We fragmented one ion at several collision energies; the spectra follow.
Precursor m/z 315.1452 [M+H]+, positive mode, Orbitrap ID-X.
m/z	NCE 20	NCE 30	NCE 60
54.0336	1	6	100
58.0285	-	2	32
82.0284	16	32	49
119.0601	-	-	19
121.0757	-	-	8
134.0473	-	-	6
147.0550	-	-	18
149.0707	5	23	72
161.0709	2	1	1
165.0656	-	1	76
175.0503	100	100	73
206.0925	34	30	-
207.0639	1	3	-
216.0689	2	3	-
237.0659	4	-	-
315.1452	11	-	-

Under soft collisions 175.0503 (C9H7N2O2+) leads; under hard collisions 54.0336 (C3H4N+) leads.
Which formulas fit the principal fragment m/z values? 206.0925 C10H12N3O2+, 175.0503 C9H7N2O2+, 165.0656 C8H9N2O2+, 149.0707 C8H9N2O+, 147.0550 C8H7N2O+, 119.0601 C7H7N2+, 82.0284 C4H4NO+, 58.0285 C2H4NO+. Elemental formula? C16H18N4O3. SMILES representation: CCc1nocc1CN(C)C(=O)c1ccc2[nH]c(=O)n(C)c2c1.
